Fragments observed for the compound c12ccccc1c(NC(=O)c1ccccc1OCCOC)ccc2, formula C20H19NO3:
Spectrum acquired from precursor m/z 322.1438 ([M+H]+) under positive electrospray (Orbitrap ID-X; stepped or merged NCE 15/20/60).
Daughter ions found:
peak 179.0701 / 100.0
peak 61.0281 / 52.3
peak 119.0488 / 42.3
peak 91.0539 / 35.7
peak 59.0488 / 17.8
peak 322.1440 / 14.6
peak 121.0280 / 11.1
peak 147.0437 / 5.1
peak 45.0333 / 3.7
peak 144.0804 / 3.4
peak 149.0594 / 2.0
